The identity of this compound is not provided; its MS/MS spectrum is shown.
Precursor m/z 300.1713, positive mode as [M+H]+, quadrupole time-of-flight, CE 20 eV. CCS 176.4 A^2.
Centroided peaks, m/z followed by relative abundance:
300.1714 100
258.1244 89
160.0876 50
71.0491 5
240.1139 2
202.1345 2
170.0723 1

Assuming [M+H]+, subtracting the adduct gives 300.1713 - 1.0073 = 299.1640 Da for the neutral.
Got 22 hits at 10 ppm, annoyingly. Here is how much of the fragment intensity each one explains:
C14H22FN3O3 -1.7 ppm, 100%
C17H21N3O2 +2.2 ppm, 100%
C15H26NO3P -3.4 ppm, 100%
C16H26ClNO2 -4.0 ppm, 100%
Explained-intensity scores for C17H21N3O2 and C14H22FN3O3 are indistinguishable; the molecular formula is C17H21N3O2 (+2.2 ppm, RDBE 9).
Consistent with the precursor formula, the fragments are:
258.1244 C14H16N3O2+, loss of propene (C3H6)
160.0876 C9H10N3+, loss of C8H12O2
71.0491 C4H7O+, loss of C13H15N3O
For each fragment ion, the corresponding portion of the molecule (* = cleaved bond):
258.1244 *n1nc(-c2ccccc2)cc1NC(=O)C1CCCO1
160.0876 *Nc1cc(-c2ccccc2)nn1*
71.0491 *C1CCCO1
Annotation: CC(C)n1nc(-c2ccccc2)cc1NC(=O)C1CCCO1, C17H21N3O2
